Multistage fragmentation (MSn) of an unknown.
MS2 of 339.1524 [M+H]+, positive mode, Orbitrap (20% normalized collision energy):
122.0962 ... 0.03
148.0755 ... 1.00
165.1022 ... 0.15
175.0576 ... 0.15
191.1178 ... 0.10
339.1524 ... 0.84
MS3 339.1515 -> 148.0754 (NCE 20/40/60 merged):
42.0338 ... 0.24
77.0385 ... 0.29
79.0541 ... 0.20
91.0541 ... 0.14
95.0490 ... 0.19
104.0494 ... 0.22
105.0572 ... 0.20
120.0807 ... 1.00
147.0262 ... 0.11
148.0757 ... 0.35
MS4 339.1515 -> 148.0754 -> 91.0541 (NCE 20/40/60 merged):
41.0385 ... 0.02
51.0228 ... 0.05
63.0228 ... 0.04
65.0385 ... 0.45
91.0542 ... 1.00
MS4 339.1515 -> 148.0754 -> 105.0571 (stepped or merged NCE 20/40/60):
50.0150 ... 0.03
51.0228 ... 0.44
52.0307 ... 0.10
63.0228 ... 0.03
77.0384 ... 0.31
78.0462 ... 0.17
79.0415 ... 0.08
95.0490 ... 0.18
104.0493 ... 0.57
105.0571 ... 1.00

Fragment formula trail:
C20H23N2OS+ -(C11H13NS)-> C9H10NO+ -(C2H3NO)-> C7H7+
C20H23N2OS+ -(C11H13NS)-> C9H10NO+ -(C2H3O)-> C7H7N+
Empirical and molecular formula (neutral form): C20H22N2OS. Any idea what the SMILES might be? CC(Cc1csc2ccccc12)NC(=O)c1cccc(N(C)C)c1.
